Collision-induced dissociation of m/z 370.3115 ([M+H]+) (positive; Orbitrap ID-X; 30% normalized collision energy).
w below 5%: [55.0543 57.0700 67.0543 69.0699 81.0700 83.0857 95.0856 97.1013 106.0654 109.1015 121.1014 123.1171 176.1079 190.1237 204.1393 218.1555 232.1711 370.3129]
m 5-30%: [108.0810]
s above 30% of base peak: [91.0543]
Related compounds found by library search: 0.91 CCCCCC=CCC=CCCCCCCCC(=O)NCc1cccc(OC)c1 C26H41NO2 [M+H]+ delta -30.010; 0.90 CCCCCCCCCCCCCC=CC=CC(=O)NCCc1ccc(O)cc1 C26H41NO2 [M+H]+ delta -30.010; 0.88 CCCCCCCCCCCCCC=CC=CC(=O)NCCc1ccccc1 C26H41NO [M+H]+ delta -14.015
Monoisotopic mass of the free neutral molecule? 369.3032
Possible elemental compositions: C22H40FNO2 (-0.2 ppm), C25H39NO (+2.9 ppm), C15H37F2N7O (+3.9 ppm)
Suggest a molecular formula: C25H39NO
Elemental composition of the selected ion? C25H40NO+
IHD? 7
Based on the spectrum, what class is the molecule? Lipids and lipid-like molecules / Fatty Acyls
Which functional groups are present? amide, benzene ring, long alkyl chain
Report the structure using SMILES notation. CCCCCC=CCC=CCCCCCCCC(=O)NCc1ccccc1
Identify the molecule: N-Benzyl Linoleamide
